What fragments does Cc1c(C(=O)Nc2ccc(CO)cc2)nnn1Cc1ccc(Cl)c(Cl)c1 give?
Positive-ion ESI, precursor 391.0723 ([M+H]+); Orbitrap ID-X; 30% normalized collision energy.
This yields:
158.976 100
106.065 77
286.016 5
174.079 5
170.977 3
67.018 3
212.003 3
149.023 3
202.019 2
268.005 2
239.998 2
